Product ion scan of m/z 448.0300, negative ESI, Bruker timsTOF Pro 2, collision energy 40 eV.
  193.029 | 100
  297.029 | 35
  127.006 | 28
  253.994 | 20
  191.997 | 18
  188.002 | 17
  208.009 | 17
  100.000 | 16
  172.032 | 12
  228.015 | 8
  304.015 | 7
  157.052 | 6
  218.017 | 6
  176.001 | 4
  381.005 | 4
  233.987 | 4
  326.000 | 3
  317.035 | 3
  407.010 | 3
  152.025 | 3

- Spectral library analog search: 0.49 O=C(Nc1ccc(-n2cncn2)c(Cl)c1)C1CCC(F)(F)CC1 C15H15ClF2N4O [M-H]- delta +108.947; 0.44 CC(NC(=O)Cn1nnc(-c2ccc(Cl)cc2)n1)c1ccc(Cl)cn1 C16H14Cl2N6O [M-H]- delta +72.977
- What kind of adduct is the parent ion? [M-H]-
- what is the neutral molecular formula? C18H11Cl2F2N7O
- What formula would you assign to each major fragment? 253.994 C10H3ClF2N3O-, 193.029 C8H6ClN4-, 188.002 C9H3ClN3-
- Candidate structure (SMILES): c1cnc(-n2ncc(C(=O)Nc3ccc(-n4cncn4)c(Cl)c3)c2C(F)F)c(Cl)c1
